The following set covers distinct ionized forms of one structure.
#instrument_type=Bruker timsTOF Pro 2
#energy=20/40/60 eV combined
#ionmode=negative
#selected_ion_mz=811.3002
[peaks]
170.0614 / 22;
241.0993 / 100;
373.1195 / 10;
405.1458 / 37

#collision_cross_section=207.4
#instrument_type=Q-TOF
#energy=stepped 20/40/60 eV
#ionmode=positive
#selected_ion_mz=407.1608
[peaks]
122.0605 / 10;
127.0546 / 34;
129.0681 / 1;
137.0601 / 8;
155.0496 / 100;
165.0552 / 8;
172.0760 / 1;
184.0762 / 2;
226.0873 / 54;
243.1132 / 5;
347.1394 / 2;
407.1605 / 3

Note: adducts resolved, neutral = 406.1537 from 811.3002 as [2M-H]-, 406.1535 from 407.1608 as [M+H]+.
Question: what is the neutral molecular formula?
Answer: C23H22N2O5
Question: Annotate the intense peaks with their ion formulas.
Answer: from the [2M-H]- precursor, 405.1458 C23H21N2O5-; 373.1195 C22H17N2O4-; 241.0993 C14H13N2O2-; 170.0614 C11H8NO-
Question: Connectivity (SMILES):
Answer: O(C)C(=O)C(NC(=O)CCNC(=O)c1ccc2ccccc2c1)c1ccc(O)cc1
